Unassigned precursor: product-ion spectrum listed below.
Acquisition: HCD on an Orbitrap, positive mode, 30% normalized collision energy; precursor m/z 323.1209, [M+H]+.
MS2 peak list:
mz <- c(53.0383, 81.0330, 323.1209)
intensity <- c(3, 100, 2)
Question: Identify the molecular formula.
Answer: C19H18N2OS
Question: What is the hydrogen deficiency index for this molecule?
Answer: 12
Question: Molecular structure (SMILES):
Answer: S=c1nc(-c2ccccc2)n(Cc2ccco2)c2c1CCCC2
